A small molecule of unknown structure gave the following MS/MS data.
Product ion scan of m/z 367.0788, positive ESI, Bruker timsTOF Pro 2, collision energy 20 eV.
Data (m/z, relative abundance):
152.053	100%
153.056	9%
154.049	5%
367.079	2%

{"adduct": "[M+H]+", "neutral_mass": "366.0708", "precursor_ion": "C16H19N2O4S2+", "formula": "C16H18N2O4S2", "rdbe": "9", "smiles": "O=S(=O)(NC1(c2nccs2)CCCC1)c1ccc2c(c1)OCCO2"}
